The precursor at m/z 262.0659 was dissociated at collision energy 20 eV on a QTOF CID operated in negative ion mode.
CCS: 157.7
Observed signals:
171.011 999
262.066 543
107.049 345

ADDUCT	[M-H]-
FORMULA	C12H13N3O2S
SMILES	Nc1ccc(NS(=O)(=O)Cc2ccccc2)cn1
